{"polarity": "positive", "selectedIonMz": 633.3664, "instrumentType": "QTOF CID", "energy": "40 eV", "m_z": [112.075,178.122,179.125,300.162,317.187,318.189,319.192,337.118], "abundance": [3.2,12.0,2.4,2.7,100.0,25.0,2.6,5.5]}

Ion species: [2M+H]+. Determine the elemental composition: C18H24N2O3. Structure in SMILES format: COc1ccc2c(c1)CCCCN2C(=O)C1CCCCC(=O)N1.
